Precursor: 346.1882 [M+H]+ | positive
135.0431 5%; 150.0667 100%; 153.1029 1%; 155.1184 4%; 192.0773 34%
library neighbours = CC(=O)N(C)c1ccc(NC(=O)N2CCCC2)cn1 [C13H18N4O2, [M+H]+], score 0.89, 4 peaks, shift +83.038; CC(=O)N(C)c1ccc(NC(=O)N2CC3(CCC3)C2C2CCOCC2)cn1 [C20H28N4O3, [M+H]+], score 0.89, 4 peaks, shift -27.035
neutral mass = 345.1801
formula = C17H23N5O3
smiles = CC(=O)N(C)c1ccc(NC(=O)N2CCCC3C(=O)N(C)CC32)cn1
instrument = Bruker timsTOF Pro 2
collision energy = 40 eV
ccs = 191.1
